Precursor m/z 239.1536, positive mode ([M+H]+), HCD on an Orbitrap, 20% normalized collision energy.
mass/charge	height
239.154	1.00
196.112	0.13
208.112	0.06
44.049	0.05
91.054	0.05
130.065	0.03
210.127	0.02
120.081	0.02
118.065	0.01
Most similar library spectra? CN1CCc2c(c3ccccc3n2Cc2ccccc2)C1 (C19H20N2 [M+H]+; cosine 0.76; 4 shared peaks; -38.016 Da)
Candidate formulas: C8H22N4O2S (-0.1 ppm), C6H16F2N8 (-1.2 ppm), C16H18N2 (-2.8 ppm)
Which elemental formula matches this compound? C16H18N2
Compound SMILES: C1C(c2ccccc2)c2cccc(N)c2CN1C
Putative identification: Nomifensine
